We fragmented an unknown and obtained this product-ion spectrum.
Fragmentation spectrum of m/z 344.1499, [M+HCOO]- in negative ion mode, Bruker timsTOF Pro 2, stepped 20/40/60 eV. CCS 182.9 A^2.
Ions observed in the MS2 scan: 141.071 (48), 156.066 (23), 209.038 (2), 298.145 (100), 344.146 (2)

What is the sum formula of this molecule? C18H21NO3. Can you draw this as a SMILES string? O=C(Cc1cccc2ccccc12)NCC1(O)CCOCC1.
